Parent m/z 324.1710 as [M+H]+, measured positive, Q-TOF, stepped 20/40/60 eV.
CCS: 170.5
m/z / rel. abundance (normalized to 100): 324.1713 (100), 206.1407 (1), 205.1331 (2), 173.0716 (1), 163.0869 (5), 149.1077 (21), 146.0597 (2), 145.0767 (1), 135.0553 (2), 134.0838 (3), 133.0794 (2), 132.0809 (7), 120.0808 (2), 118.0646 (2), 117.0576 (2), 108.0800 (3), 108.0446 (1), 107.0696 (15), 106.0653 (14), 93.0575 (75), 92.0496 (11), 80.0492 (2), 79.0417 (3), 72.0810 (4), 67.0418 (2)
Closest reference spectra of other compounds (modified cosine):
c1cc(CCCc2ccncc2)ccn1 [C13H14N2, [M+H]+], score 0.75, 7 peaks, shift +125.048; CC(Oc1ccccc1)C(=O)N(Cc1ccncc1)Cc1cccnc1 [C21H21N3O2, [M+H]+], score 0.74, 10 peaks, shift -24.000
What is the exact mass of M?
323.1634
Which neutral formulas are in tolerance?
C19H21N3O2 (+1.1 ppm), C11H26ClN7S (-6.7 ppm), C7H18F5N9 (+9.9 ppm); 29 CHNOPSFCl formulas within 10 ppm
Which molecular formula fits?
C19H21N3O2
Structure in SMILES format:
CC(Oc1ccc(C#N)cc1)C(=O)N(Cc1cccnc1)C(C)C
